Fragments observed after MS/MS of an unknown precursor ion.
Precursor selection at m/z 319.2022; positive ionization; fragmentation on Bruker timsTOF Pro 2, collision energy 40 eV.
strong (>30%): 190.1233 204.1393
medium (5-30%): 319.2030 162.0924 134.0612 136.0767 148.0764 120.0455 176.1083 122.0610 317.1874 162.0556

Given [M+H]+, one obtains M = 319.2022 - 1.0073 = 318.1949 Da.
The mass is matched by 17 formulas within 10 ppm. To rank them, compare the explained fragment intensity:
C18H26N2O3 +1.8 ppm, 100%
C11H23FN8O2 +6.7 ppm, 75%
C16H23FN6 -6.0 ppm, 63%
C12H27N6O2P +5.1 ppm, 28%
C11H26N8OS -0.3 ppm, 15%
The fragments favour C18H26N2O3 (+1.8 ppm; RDBE 7).
What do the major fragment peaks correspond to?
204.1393 C13H18NO+, loss of C5H9NO2
190.1233 C12H16NO+, loss of C6H11NO2
162.0924 C10H12NO+, loss of C8H15NO2
148.0764 C9H10NO+, loss of C9H17NO2
136.0767 C8H10NO+, loss of C10H17NO2
134.0612 C8H8NO+, loss of C10H19NO2
120.0455 C7H6NO+, loss of C11H21NO2
Structural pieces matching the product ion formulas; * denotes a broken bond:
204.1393 *COc1ccccc1N1CCCC(C)C1
190.1233 *Oc1ccccc1N1CCCC(C)C1
This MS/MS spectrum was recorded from CC1CCCN(c2ccccc2OCC(=O)N2CCOCC2)C1, which has the formula C18H26N2O3.
